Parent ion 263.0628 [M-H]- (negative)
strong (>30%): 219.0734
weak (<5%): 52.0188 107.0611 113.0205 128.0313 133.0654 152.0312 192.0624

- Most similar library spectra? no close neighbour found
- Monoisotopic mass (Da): 264.0710
- Determine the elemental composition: C13H10F2N2O2
- What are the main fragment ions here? 219.0734 C12H9F2N2-; 113.0205 C6H3F2-
- Functional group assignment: carboxylic acid, benzene ring, pyrazole, aryl fluoride
- Inferred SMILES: O=C(O)c1nn(-c2ccc(F)c(F)c2)c2c1CCC2
- Which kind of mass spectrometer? Orbitrap ID-X
- Collision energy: merged NCE 15/20/60
